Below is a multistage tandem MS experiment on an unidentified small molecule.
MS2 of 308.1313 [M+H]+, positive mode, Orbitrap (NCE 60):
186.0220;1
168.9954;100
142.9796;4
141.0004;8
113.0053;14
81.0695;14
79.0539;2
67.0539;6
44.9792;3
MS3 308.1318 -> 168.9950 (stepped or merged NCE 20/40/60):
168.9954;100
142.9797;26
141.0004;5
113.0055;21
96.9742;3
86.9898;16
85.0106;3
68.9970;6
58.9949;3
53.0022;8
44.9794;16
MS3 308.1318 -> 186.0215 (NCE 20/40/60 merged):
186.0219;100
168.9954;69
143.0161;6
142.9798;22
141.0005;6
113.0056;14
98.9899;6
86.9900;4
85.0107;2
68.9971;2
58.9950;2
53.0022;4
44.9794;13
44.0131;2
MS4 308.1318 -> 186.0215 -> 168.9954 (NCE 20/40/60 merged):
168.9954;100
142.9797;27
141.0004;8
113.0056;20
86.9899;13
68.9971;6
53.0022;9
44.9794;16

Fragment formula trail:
C16H22NO3S+ -(C9H17N)-> C7H5O3S+
C16H22NO3S+ -(C9H14)-> C7H8NO3S+ -(H3N)-> C7H5O3S+
- So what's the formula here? C16H21NO3S
- Please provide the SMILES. C1CCC2C(C1)CC(C)N2C(=O)c1scc2c1OCCO2
